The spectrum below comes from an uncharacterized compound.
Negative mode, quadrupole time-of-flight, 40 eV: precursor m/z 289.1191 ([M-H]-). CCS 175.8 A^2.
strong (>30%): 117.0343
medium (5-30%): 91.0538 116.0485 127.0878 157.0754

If [M-H]- is correct, the neutral compound is 289.1191 + 1.0073 = 290.1264 Da.
Within 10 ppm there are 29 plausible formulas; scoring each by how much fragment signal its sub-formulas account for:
C15H18N2O4 -1.0 ppm, 100%
C9H19N6O3P +2.6 ppm, 100%
C8H18N8O2S -3.3 ppm, 100%
C8H15FN8O3 +4.3 ppm, 100%
C11H14N8O2 +8.3 ppm, 100%
Fragment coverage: C15H18N2O4 equals C11H14N8O2. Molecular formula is C15H18N2O4 (-1.0 ppm, RDBE 8).
Peak-by-peak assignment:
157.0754 C10H9N2-, loss of C5H8O4
127.0878 C6H11N2O-, loss of C9H6O3
117.0343 C8H5O-, loss of C7H12N2O3
91.0538 C7H7-, loss of C8H10N2O4
ID: CC1(C)C(=O)NCCN1C(=O)Cc1cccc(C(=O)O)c1  FORMULA: C15H18N2O4
